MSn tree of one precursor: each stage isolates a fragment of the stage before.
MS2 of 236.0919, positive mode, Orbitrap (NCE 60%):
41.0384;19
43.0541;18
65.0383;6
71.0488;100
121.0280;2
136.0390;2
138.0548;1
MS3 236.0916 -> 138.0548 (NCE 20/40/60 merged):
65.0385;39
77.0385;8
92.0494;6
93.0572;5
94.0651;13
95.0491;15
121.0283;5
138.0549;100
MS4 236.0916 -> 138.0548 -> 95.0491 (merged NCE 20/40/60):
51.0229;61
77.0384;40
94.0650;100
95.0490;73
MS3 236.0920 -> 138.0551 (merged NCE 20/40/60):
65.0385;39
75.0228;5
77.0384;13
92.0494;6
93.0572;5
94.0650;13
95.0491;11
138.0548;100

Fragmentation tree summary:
C12H14NO4+ -(C5H6O2)-> C7H8NO2+ -(CHNO)-> C6H7O+
{"adduct": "[M+H]+", "formula": "C12H13NO4", "smiles": "c1c(NC(=O)C2CCCO2)cccc1C(=O)O"}
